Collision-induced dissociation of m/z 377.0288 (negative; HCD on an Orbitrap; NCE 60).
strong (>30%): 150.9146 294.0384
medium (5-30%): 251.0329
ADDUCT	[M+Cl]-
CANDIDATE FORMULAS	C18H15ClN2OS (+0.1 ppm), C7H11F5N4O6 (-1.4 ppm), C16H17ClFO3P (+1.8 ppm), C11H6F4N8O (-2.0 ppm); 56 CHNOPSFCl formulas within 5 ppm
FORMULA	C18H15ClN2OS
SMILES	Cc1nc(-c2cccc(NC(=O)Cc3ccc(Cl)cc3)c2)cs1
